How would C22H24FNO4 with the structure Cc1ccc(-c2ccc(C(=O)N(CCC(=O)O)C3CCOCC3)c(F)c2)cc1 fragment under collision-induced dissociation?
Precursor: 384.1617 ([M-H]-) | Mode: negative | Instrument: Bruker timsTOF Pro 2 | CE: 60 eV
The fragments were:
Mass | height | annotation
115.056 | 435 | 
139.055 | 45 | 
165.071 | 999 | C13H9-
185.077 | 133 | C13H10F-
